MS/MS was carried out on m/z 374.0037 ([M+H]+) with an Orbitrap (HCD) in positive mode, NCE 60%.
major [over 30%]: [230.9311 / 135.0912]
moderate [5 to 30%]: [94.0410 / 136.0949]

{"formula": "C17H12INO", "fragments": "230.9311 C7H4IO+"}
